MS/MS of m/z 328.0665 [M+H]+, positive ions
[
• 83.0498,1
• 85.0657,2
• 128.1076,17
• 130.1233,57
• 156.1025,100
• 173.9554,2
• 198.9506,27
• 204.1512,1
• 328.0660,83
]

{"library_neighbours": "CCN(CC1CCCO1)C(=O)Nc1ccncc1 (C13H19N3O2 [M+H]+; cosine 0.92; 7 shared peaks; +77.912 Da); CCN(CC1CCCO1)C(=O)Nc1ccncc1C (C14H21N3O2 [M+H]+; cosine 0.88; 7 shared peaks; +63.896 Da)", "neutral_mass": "327.0582", "formula": "C13H18BrN3O2", "smiles": "CCN(CC1CCCO1)C(=O)Nc1ccncc1Br", "instrument": "Bruker timsTOF Pro 2", "collision_energy": "20 eV", "ccs": "164.8"}
